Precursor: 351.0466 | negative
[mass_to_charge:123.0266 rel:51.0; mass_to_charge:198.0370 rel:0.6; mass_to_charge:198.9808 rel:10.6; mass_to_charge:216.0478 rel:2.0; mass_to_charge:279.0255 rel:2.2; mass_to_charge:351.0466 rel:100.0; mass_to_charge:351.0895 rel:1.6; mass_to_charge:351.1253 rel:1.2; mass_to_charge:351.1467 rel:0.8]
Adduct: [M-H]-
Enter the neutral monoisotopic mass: 352.0551
Formulas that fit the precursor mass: C10H16F4N2O3S2 (+0.1 ppm), C14H19F2O2PS2 (+1.9 ppm), C15H16N2O4S2 (-3.6 ppm); 69 CHNOPSFCl formulas within 5 ppm
Based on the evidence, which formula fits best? C15H16N2O4S2
The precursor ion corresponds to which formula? C15H15N2O4S2-
What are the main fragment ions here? 198.9808 C6H3N2O4S-; 123.0266 C7H7S-
Substructures: sulfonamide, carbamate, benzene ring, pyridine
Predicted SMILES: CCOC(=O)NS(=O)(=O)c1cnccc1Sc1cccc(C)c1
Instrument: Orbitrap ID-X
CE: NCE 20%
